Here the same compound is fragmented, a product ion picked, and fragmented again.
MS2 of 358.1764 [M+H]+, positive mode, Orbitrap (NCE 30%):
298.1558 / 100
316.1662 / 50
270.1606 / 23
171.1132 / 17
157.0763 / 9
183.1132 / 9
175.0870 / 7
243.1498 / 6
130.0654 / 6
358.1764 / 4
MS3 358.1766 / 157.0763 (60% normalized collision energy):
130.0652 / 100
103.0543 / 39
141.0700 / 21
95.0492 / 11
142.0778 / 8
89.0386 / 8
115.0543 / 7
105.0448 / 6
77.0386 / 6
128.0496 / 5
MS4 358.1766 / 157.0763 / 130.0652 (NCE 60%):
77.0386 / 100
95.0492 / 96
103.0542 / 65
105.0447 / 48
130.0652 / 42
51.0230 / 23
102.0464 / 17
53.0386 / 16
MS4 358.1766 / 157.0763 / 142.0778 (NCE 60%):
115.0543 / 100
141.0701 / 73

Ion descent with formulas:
C19H24N3O4+, minus C9H15NO4 gives C10H9N2+, minus CHN gives C9H8N+
Formula	C19H23N3O4
Smiles	O=C1C(CC(C)C)NC(=O)C2CC3(O)c4ccccc4N(C(C)=O)C3N12
Name	Protubonine A
